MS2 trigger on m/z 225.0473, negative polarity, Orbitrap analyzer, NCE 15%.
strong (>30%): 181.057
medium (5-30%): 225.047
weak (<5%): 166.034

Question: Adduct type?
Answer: [M-H]-
Question: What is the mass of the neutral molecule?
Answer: 226.0554
Question: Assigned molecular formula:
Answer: C10H8F2N2O2
Question: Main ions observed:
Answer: 181.057 C9H7F2N2-; 166.034 C8H4F2N2-
Question: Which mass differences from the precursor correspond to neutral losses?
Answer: CO2 (carbon dioxide) to 181.057
Question: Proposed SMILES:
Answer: Cc1nc2cc(F)c(F)cc2n1CC(=O)O
